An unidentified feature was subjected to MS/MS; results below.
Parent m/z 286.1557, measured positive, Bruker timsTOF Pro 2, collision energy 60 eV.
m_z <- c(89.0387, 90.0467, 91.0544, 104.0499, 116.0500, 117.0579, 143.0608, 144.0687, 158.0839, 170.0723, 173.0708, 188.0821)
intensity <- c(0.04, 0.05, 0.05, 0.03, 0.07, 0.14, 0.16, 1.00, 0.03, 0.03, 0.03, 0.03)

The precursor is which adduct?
[M+H]+
Candidate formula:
C16H19N3O2
Connectivity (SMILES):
CC1COCC(C)N1C(=O)c1ccc(-n2ccnc2)cc1
Assigned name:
4-[4-(1H-imidazol-1-yl)benzoyl]-3,5-dimethylmorpholine
